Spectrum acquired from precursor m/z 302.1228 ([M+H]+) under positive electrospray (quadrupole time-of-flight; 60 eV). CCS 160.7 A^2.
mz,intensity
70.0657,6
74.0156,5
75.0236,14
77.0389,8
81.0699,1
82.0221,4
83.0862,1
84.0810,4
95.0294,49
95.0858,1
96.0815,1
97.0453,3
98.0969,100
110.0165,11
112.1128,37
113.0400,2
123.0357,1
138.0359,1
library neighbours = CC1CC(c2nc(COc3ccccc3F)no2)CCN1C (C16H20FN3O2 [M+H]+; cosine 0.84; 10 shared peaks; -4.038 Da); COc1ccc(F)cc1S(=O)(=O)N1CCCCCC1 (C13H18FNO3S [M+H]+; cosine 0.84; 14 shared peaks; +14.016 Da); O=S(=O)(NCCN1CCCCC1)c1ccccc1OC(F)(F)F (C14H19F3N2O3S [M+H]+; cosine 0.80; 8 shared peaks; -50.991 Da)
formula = C14H20FNO3S
fragments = 112.1128 C7H14N+; 110.0165 C6H3FO+; 98.0969 C6H12N+; 95.0294 C6H4F+; 77.0389 C6H5+
groups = methoxy; sulfonamide; benzene ring; piperidine; aryl fluoride
smiles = COc1ccc(F)cc1S(=O)(=O)N1CC(C)CC(C)C1
